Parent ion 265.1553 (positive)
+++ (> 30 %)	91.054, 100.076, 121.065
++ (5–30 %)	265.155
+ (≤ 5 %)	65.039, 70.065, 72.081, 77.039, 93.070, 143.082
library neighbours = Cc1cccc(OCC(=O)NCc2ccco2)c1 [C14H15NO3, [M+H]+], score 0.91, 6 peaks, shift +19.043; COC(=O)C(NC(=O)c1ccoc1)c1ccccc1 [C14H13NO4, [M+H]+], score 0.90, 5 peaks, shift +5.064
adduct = [M+H]+
neutral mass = 264.1474
candidate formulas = C7H20N8OS (-0.2 ppm), C14H20N2O3 (+2.4 ppm), C13H25ClO3 (-4.5 ppm), C9H21ClN6O (+5.6 ppm), C7H17FN8O2 (+8.2 ppm); 12 CHNOPSFCl formulas within 10 ppm
formula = C14H20N2O3
fragments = 121.065 C8H9O+, 100.076 C5H10NO+, 93.070 C7H9+, 91.054 C7H7+, 70.065 C4H8N+
groups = amide, methoxy, tertiary amine, benzene ring, morpholine
smiles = COc1ccccc1CNC(=O)CN1CCOCC1
instrument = Bruker timsTOF Pro 2
collision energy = stepped 20/40/60 eV
ccs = 166.0
